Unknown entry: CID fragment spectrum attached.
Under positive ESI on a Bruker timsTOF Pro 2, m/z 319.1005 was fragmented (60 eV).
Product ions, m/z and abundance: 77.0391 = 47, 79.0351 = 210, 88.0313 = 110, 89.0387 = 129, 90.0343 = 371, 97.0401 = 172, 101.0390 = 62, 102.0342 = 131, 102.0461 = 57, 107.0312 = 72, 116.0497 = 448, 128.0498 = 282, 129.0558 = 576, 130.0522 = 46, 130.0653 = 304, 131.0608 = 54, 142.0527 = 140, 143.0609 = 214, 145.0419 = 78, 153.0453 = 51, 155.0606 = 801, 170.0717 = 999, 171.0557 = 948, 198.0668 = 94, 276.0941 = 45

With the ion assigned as [M+H]+, the free molecule has mass 319.1005 - 1.0073 = 318.0932.
formula_candidates=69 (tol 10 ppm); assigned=C15H12F2N4O2; error=+1.2 ppm; rdbe=11
Main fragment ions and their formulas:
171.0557 C10H7N2O+, loss of C5H6F2N2O
155.0606 C10H7N2+, loss of C5H6F2N2O2
143.0609 C9H7N2+, loss of C6H6F2N2O2
142.0527 C9H6N2+, loss of C6H7F2N2O2
131.0608 C8H7N2+, loss of C7H6F2N2O2
97.0401 C4H5N2O+, loss of C11H8F2N2O
79.0351 C3H5F2+, loss of C12H8N4O2
It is 2-{4-[5-(3,3-difluoropropyl)-1,2,4-oxadiazol-3-yl]phenoxy}pyrimidine, C15H12F2N4O2; SMILES string FC(F)CCc1nc(-c2ccc(Oc3ncccn3)cc2)no1.
